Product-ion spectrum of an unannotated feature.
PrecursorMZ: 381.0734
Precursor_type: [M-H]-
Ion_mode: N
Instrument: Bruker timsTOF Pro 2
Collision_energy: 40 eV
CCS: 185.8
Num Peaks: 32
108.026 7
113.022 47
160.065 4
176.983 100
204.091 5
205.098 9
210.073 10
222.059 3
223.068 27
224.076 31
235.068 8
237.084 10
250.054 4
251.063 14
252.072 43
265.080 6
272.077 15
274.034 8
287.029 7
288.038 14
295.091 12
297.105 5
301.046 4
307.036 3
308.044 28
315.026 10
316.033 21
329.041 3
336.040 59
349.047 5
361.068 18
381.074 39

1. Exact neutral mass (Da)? 382.0799
2. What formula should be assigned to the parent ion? C17H15F2N2O4S-
3. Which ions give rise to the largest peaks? 336.040 C15H10F2N2O3S-, 176.983 C6H3F2O2S-, 113.022 C6H3F2-
4. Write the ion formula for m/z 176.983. C6H3F2O2S-
5. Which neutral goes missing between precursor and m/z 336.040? C2H5O
6. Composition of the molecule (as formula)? C17H16F2N2O4S
7. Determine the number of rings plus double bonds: 10
8. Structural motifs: lactam; methoxy; aniline nitrogen; sulfonamide; benzene ring; aryl fluoride
9. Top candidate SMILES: COCN1C(=O)CCc2cc(NS(=O)(=O)c3ccc(F)cc3F)ccc21
